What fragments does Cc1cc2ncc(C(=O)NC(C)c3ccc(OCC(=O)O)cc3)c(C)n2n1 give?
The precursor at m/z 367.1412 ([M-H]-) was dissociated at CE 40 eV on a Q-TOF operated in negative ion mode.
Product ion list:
strong (>30%): 146.0723 [C8H8N3-] 189.0783 [C9H9N4O-] 119.0494 [C8H7O-]
weak (<5%): 131.0486 [C9H7O-] 93.0347 [C6H5O-] 133.0650 [C9H9O-]
Collision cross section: 204.4
